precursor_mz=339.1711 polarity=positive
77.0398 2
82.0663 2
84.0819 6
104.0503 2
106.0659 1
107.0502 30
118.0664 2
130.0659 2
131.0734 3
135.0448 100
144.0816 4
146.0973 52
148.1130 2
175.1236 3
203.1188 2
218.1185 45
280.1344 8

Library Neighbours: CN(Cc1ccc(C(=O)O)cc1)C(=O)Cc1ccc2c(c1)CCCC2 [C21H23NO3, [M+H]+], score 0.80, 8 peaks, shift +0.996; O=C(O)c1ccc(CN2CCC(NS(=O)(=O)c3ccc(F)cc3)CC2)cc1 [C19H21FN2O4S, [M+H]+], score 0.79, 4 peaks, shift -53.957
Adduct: [M+H]+
Neutral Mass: 338.1630
Candidate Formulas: C20H22N2O3 (+2.3 ppm), C19H27ClO3 (-3.1 ppm), C8H22F4N8S (+4.1 ppm), C15H23ClN6O (+4.8 ppm), C14H23N6O2P (+5.4 ppm); 45 CHNOPSFCl formulas within 10 ppm
Formula: C20H22N2O3
Fragments: 218.1185 C13H16NO2+; 146.0973 C10H12N+; 135.0448 C8H7O2+
Name: 4-{[methyl(2-oxo-1-phenylpiperidin-3-yl)amino]methyl}benzoic acid
Smiles: CN(Cc1ccc(C(=O)O)cc1)C1CCCN(c2ccccc2)C1=O
Instrument: Bruker timsTOF Pro 2
Collision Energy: 40 eV
Ccs: 185.6
